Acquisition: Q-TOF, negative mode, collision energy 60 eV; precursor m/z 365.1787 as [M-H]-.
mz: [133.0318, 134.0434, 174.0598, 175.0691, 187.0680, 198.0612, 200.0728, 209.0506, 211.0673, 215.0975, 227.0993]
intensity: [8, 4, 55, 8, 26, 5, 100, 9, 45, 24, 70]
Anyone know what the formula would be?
C21H23FN4O
Note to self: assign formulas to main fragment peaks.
227.0993 C14H12FN2-; 215.0975 C13H12FN2-; 211.0673 C13H8FN2-; 187.0680 C11H8FN2-; 174.0598 C10H7FN2-
DBE:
12
Which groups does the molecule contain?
amide; benzene ring; piperidine; imidazole; aryl fluoride
Propose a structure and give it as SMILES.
O=C(c1c(C)ccn1C)N1CCCCC1c1nc(-c2cccc(F)c2)c[nH]1
